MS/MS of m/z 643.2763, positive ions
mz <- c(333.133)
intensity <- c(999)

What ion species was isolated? [2M+Na]+
Identify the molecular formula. C17H18N4O2
Annotate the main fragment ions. 333.133 C17H18N4NaO2+
MS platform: Bruker timsTOF Pro 2
Which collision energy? 40 eV
CCS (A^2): 262.2
